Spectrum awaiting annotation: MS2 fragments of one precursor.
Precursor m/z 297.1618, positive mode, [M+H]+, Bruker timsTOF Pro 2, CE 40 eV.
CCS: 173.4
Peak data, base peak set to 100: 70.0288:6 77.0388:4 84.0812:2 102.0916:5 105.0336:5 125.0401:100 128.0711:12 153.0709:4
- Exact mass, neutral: 296.1536
- Precursor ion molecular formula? C15H22FN2O3+
- Fragmentation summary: 128.0711 C6H10NO2+; 125.0401 C7H6FO+; 70.0288 C3H4NO+
- Interpret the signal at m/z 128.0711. C6H10NO2+
- Single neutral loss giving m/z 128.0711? C9H12FNO
- Do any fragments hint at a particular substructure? 77.0388 = phenyl
- Determine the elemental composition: C15H21FN2O3
- Ring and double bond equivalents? 6
- Which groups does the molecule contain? urea, benzene ring, morpholine, aryl fluoride
- Propose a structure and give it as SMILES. C(NC(=O)N1CCOC(C)C1)c1ccc(OCC)c(F)c1
